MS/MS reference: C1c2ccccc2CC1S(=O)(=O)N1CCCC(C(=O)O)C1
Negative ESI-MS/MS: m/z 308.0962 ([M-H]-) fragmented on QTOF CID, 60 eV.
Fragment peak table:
128.0713, 16
115.0561, 11
88.9951, 5
64.9710, 28
63.9633, 100
